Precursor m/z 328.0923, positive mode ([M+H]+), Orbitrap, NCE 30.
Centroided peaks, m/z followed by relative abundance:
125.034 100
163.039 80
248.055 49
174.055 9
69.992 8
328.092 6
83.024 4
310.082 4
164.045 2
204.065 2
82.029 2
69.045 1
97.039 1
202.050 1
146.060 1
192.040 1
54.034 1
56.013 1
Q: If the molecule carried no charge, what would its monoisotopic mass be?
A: 327.0855
Q: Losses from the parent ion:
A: H2O (water) to 310.082
Q: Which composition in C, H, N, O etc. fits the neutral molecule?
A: C16H13N3O5
Q: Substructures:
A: amide, benzene ring
Q: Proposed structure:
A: Cc1cc(NC(=O)c2cc(-c3ccc4c(c3)OCCO4)on2)no1
